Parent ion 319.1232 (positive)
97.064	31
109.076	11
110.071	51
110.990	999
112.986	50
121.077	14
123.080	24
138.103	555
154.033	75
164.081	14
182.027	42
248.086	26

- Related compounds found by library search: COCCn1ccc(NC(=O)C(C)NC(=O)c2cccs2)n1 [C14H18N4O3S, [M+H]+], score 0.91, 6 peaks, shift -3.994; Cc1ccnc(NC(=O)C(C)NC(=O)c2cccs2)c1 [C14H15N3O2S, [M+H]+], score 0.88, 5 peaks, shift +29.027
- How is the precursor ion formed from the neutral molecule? [M+H]+
- Which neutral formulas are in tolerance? C10H21F3N4S2 (-0.2 ppm), C10H13F3N8O (-1.6 ppm), C7H20ClFN8OS (+1.9 ppm), C15H18N4O2S (+2.8 ppm); 58 CHNOPSFCl formulas within 10 ppm
- What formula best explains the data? C15H18N4O2S
- What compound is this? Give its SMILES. CN(CC(=O)Nc1cc(C2CC2)nn1C)C(=O)c1cccs1
- Which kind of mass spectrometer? Bruker timsTOF Pro 2
- Collision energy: 40 eV
- CCS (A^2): 176.7
